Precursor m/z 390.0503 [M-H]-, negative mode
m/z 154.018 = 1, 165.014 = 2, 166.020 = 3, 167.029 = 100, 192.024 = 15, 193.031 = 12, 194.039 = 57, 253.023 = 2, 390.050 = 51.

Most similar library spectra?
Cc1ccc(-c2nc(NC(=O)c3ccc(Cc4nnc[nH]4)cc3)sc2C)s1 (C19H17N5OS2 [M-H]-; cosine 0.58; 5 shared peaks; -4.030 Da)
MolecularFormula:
C16H14FN5O2S2
Parent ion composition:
C16H13FN5O2S2-
Label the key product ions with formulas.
167.029 C7H7N2OS-
Give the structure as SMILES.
c1(CSc2nc(C)c(C)c(O)n2)nnc(C(=O)Nc2ccc(F)cc2)s1
Annotated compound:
N-(4-fluorophenyl)-5-{[(4-hydroxy-5,6-dimethylpyrimidin-2-yl)sulfanyl]methyl}-1,3,4-thiadiazole-2-carboxamide
MS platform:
Bruker timsTOF Pro 2
CE:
stepped 20/40/60 eV
Collision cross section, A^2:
191.6
